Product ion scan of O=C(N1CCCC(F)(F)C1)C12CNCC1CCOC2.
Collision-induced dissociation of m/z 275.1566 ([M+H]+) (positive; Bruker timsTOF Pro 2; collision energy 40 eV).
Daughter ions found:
m/e,Height,ion
154.087,33,C8H12NO2+
126.092,100,C7H12NO+
125.060,45,C7H9O2+
110.060,7,C6H8NO+
108.081,16,C7H10N+
97.065,78,C6H9O+
96.081,9,C6H10N+
95.050,7,
94.066,13,
82.066,41,C5H8N+
81.070,7,C6H9+
79.055,16,C6H7+
Ion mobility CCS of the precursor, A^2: 159.1
